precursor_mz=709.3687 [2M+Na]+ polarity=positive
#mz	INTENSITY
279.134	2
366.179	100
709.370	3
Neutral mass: 343.1896. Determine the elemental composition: C19H25N3O3. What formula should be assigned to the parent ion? C38H50N6NaO6+. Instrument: Bruker timsTOF Pro 2. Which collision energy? stepped 20/40/60 eV. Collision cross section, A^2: 278.5.
